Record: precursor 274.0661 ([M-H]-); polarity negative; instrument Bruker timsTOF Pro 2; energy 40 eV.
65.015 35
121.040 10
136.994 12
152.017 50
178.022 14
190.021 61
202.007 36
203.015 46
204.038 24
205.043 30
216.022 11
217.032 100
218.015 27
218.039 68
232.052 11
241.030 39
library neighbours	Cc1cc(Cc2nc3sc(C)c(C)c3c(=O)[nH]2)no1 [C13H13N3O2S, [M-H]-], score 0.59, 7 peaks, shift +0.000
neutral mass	275.0728
formula	C13H13N3O2S
fragments	241.030 C12H7N3OS-; 218.039 C10H8N3OS-; 202.007 C9H4N3OS-; 178.022 C8H6N2OS-
rdbe	9
smiles	CCc1cc2c(=O)[nH]c(Cc3cc(C)on3)nc2s1
